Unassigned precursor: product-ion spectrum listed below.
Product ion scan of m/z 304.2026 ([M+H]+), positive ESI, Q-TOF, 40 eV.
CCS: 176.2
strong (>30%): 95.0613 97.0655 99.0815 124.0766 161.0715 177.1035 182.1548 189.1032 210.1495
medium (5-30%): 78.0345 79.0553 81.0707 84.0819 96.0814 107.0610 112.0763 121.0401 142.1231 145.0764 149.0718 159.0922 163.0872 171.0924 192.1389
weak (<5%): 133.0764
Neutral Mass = 303.1947
Formula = C17H25N3O2
Rdbe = 7
Smiles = c1cccc(NC(=O)C2CCCN(CC3CCOCC3)C2)n1
